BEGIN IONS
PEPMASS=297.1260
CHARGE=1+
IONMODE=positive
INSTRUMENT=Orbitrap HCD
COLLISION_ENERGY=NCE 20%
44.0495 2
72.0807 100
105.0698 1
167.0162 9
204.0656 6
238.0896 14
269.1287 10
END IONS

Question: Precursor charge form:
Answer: [M+H]+
Question: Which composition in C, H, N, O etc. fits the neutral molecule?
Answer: C14H20N2O3S
Question: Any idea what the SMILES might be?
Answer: C=Cc1ccc(S(=O)(=O)N(CCC)CC(=O)NC)cc1
